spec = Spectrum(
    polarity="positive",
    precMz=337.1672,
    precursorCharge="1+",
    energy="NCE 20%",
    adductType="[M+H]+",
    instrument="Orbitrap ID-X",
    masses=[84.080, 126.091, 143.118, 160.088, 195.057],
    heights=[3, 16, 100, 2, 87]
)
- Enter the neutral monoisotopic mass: 336.1605
- What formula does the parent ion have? C18H26ClN2O2+
- Which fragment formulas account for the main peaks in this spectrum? 195.057 C11H12ClO+, 143.118 C7H15N2O+, 126.091 C7H12NO+
- m/z 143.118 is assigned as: C7H15N2O+
- Identify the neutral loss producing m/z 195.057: C7H14N2O
- Fingerprint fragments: 84.080 = tetrahydropyridinium (piperidine type)
- Neutral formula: C18H25ClN2O2
- Rings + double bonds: 7
- Which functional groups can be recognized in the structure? amide, methoxy, secondary amine, benzene ring, piperidine, aryl chloride
- SMILES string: c1(Cl)c(OC)ccc2c1C(NC1CCN(C(C)=O)CC1)CCC2
